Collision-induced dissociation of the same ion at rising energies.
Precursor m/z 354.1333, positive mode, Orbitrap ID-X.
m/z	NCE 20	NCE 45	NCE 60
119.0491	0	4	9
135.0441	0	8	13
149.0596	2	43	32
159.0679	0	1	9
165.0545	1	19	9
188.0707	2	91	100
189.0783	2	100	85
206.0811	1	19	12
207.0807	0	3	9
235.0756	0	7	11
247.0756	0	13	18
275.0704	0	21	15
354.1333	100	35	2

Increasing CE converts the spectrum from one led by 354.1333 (C20H20NO5+) to one led by 188.0707 (C11H10NO2+).
Determine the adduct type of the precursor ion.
[M]+
Give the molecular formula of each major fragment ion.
275.0704 C18H11O3+; 206.0811 C11H12NO3+; 189.0783 C11H11NO2+; 188.0707 C11H10NO2+; 165.0545 C9H9O3+; 149.0596 C9H9O2+; 135.0441 C8H7O2+
Formula:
C20H20NO5+
Enter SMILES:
C[N+]12CCc3cc4c(cc3C1(O)Cc1ccc3c(c1C2)OCO3)OCO4
Name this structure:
Hydroprotopine
